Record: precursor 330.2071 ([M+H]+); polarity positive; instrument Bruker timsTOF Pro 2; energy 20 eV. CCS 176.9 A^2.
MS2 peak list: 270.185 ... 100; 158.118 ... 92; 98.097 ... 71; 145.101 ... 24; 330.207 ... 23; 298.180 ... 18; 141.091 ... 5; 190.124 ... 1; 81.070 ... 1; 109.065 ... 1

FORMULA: C20H27NO3
FRAGMENTS: 270.185 C18H24NO+; 158.118 C8H16NO2+; 98.097 C6H12N+
SMILES: O=C(Cc1ccc2c(c1)CCCC2)NC1(C(=O)OC)CCCCC1
